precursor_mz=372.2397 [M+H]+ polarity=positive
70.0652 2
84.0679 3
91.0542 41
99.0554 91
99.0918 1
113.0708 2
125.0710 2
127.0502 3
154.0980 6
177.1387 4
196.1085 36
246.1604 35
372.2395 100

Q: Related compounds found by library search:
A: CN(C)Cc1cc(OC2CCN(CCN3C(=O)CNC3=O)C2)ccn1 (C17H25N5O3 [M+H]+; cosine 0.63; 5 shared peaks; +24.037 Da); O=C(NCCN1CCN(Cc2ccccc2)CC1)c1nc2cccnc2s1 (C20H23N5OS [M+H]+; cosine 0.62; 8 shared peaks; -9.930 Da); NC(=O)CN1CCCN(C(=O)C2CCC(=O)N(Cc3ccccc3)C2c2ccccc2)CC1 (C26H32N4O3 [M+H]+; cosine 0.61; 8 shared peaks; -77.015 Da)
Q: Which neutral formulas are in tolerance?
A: C12H31ClFN9O (0.0 ppm), C20H29N5O2 (+0.8 ppm), C19H34ClN3O2 (-4.1 ppm), C17H35F2NO3S (+5.0 ppm); 29 CHNOPSFCl formulas within 10 ppm
Q: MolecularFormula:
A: C20H29N5O2
Q: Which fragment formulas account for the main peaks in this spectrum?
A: 196.1085 C9H14N3O2+, 99.0554 C4H7N2O+, 91.0542 C7H7+
Q: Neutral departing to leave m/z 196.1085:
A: C11H16N2
Q: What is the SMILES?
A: O=C(NCCN1CCN(Cc2ccccc2)CC1)N1CC(=O)N(C2CC2)C1
Q: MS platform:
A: Bruker timsTOF Pro 2
Q: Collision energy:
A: 20/40/60 eV combined
Q: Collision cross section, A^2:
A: 203.0
